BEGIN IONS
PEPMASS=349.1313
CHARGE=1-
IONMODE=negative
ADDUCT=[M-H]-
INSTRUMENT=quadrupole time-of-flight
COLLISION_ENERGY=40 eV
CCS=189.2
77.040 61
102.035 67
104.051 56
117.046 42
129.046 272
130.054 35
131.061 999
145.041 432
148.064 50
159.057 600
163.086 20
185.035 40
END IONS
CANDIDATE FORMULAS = C19H18N4O3 (+2.0 ppm), C10H24ClFN4O6 (+5.0 ppm), C15H24ClFN2O4 (-6.5 ppm); 74 CHNOPSFCl formulas within 10 ppm
FORMULA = C19H18N4O3
SMILES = CC(=O)N(C)c1ccc(NC(=O)Cn2c(=O)cnc3ccccc32)cc1
NAME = N-methyl-N-{4-[2-(2-oxo-1,2-dihydroquinoxalin-1-yl)acetamido]phenyl}acetamide
